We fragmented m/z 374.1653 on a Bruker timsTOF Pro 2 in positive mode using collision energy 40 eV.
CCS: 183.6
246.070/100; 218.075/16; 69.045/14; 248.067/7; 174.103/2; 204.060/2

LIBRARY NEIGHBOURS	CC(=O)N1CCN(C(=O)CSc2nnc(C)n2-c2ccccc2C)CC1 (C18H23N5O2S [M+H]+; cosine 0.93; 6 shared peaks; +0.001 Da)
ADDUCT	[M+H]+
CANDIDATE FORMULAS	C18H23N5O2S (+2.1 ppm), C16H25FN3O4P (+3.6 ppm), C17H25ClF5N (-4.1 ppm); 74 CHNOPSFCl formulas within 10 ppm
FORMULA	C18H23N5O2S
GROUPS	amide; thioether; benzene ring; piperazine
SMILES	CC(=O)N1CCN(C(=O)CSc2nnc(C)n2-c2ccc(C)cc2)CC1
